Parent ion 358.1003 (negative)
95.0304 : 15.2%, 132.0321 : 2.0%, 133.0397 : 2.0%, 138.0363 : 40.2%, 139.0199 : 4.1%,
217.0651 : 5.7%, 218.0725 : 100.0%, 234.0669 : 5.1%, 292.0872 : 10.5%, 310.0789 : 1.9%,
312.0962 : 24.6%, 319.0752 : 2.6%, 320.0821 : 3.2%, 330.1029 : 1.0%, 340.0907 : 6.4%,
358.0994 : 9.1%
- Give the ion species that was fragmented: [M-H]-
- Neutral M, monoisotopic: 359.1070
- Which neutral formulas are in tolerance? C13H16ClF2N7O (+0.8 ppm), C18H15F2N3O3 (-1.6 ppm), C21H14FN3O2 (+1.6 ppm), C13H21N5O3S2 (-2.8 ppm); 96 CHNOPSFCl formulas within 10 ppm
- Neutral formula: C21H14FN3O2
- What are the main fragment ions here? 312.0962 C20H11FN3-; 218.0725 C14H8N3-; 138.0363 C7H5FNO-
- Give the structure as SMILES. O=C(Nc1ccccc1-c1nc2ccccc2[nH]c1=O)c1cccc(F)c1
- Record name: 3-fluoro-N-[2-(3-oxo-3,4-dihydroquinoxalin-2-yl)phenyl]benzamide
- Instrument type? Bruker timsTOF Pro 2
- Energy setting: 40 eV
- CCS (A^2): 184.3
